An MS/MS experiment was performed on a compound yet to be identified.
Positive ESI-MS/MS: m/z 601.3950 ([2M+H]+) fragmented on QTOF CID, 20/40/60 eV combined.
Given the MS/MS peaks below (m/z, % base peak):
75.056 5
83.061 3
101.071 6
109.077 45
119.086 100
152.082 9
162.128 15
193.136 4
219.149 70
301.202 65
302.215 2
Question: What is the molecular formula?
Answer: C17H24N4O
Question: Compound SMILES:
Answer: Cc1ccc(C(C)N(C)C(=O)NC(C)c2cnn(C)c2)cc1
